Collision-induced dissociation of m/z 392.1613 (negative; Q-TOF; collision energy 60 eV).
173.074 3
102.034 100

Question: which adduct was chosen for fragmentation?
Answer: [M-H]-
Question: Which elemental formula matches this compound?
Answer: C22H23N3O4
Question: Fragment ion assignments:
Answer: 173.074 C10H9N2O-; 102.034 C7H4N-
Question: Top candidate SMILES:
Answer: CCc1cccc(C)c1NC(=O)COC(=O)c1nn(CC)c(=O)c2ccccc12
